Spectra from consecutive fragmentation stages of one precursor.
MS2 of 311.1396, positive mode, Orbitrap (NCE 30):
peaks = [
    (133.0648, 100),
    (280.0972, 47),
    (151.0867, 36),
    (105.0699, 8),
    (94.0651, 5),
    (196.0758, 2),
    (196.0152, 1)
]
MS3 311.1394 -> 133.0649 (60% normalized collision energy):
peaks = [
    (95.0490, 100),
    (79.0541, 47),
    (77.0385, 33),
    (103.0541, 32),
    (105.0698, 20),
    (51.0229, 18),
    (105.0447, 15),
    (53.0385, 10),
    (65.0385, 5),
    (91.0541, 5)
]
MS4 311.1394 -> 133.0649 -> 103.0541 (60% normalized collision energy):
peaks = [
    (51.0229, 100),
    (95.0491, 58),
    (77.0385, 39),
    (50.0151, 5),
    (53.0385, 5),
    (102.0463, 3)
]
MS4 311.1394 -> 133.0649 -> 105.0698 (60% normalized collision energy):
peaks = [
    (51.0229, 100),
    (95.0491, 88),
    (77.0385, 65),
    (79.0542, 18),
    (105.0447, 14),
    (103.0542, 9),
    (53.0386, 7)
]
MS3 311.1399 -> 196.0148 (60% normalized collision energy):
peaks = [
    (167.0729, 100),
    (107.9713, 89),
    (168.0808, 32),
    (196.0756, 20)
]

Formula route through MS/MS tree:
C18H19N2O3+ -(C9H10N2O2)-> C9H9O+ -(CH2O)-> C8H7+
C18H19N2O3+ -(C9H10N2O2)-> C9H9O+ -(CO)-> C8H9+
{"adduct": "[M+H]+", "formula": "C18H18N2O3", "smiles": "CNC(=O)c1cccc(NC(=O)C2CCOc3ccccc32)c1"}
